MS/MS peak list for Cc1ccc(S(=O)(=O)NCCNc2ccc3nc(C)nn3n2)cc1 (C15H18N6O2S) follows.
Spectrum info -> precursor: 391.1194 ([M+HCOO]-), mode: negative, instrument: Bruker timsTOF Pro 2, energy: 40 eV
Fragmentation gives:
Large [>30%]: m/z 170.028
Medium [5-30%]: m/z 148.062 / 345.111
Small [<5%]: m/z 106.067 / 121.053 / 346.107
CCS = 179.9
